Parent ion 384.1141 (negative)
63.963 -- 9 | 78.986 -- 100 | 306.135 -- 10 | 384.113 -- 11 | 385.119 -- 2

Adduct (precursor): [M-H]-. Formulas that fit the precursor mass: C18H19N5O3S (+1.3 ppm), C13H14F3N9O2 (-2.3 ppm), C15H25F2NO4S2 (+5.4 ppm), C10H20FN7O6S (+8.8 ppm); 122 CHNOPSFCl formulas within 10 ppm. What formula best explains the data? C18H19N5O3S. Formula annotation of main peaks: 306.135 C17H16N5O-, 78.986 CH3O2S-, 63.963 O2S-. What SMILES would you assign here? N(Cc1nnc2ccccn12)C(=O)C1Cc2ccccc2CN1S(C)(=O)=O. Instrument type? Bruker timsTOF Pro 2. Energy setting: 20 eV. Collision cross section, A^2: 182.3.
